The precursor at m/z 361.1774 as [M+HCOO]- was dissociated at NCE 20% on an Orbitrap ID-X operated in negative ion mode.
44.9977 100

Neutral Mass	316.1787
Formula	C18H24N2O3
Precursor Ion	C19H25N2O5-
Smiles	c1c(C(=O)NC)cccc1C(=O)N1CCC(C2CCOCC2)C1
